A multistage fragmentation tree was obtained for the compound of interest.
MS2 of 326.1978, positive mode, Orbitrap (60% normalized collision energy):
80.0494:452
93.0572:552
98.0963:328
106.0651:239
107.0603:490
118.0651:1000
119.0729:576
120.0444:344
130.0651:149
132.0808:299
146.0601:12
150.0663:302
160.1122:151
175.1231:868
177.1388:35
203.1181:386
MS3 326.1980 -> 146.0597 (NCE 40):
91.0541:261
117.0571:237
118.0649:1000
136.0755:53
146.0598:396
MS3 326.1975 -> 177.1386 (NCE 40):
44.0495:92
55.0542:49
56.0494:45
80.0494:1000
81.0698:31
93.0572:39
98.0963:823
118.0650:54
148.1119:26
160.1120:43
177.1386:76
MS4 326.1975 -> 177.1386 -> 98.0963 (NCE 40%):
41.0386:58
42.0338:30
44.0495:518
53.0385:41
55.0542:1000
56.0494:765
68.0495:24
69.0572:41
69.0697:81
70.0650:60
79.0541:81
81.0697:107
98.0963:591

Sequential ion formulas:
C18H24N5O+ -(C9H16N4)-> C9H8NO+
C18H24N5O+ -(C7H7N3O)-> C11H17N2+ -(C5H5N)-> C6H12N+
Q: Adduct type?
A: [M+H]+
Q: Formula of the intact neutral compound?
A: C18H23N5O
Q: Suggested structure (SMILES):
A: Cc1nccc(CNC(=O)N2CCCCCC2c2ccncc2)n1
